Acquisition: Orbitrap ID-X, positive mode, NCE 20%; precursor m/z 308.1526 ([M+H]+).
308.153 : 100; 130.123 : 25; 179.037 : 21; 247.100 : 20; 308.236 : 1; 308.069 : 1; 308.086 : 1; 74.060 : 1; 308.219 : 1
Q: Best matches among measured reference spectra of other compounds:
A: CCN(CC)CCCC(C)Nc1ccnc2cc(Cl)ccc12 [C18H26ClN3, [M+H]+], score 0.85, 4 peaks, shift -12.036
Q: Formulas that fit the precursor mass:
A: C13H25NO5S (-0.1 ppm), C16H22ClN3O (+0.6 ppm), C14H21N5OS (-4.4 ppm); 13 CHNOPSFCl formulas within 5 ppm
Q: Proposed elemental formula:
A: C16H22ClN3O
Q: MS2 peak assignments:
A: 247.100 C14H16ClN2+; 179.037 C9H8ClN2+; 130.123 C7H16NO+
Q: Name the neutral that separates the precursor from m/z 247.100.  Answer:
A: C2H7NO
Q: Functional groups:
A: alcohol, secondary amine, benzene ring, pyridine, aryl chloride
Q: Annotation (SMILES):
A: CC(CCCNCCO)Nc1ccnc2cc(Cl)ccc12
Q: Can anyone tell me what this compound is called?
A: Cletoquine
